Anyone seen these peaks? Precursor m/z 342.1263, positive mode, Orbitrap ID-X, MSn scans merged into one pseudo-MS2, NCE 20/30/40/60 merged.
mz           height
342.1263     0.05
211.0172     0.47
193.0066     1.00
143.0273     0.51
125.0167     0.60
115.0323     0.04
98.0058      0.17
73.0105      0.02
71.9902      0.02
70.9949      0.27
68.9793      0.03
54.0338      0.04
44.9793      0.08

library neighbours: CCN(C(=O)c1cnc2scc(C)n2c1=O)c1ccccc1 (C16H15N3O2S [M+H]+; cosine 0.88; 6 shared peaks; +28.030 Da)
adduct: [M+H]+
neutral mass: 341.1198
formula: C18H19N3O2S
fragments: 193.0066 C8H5N2O2S+, 125.0167 C5H5N2S+
smiles: CCCCc1ccc(NC(=O)c2cnc3scc(C)n3c2=O)cc1
